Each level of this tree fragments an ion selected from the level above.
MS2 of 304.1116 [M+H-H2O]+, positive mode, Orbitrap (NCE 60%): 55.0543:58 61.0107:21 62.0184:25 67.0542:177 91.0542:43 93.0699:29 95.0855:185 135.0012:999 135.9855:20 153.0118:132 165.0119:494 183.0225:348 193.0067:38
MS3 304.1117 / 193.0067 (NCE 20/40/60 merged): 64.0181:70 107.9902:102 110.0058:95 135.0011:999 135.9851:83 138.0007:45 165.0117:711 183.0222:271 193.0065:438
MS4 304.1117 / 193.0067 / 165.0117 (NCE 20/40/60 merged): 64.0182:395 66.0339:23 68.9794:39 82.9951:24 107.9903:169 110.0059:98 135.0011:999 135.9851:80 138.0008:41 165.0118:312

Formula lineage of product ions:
C15H18N3O2S+, minus C7H13N gives C8H5N2O2S+, minus CO gives C7H5N2OS+
{"formula": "C15H19N3O3S", "smiles": "N(CC1(O)CCCCC1)C(=O)Cn1cnc2sccc2c1=O"}
